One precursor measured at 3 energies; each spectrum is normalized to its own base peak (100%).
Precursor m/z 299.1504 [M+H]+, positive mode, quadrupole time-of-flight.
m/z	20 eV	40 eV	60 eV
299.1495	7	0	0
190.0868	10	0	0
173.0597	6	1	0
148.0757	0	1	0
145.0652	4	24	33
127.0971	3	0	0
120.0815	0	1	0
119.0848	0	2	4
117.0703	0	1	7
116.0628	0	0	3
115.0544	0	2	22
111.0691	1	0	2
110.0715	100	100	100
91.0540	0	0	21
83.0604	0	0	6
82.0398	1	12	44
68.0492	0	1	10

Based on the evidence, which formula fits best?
C16H18N4O2
Structure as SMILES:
Cc1ccc2occ(CC(=O)NC(C)(C)c3nnc[nH]3)c2c1
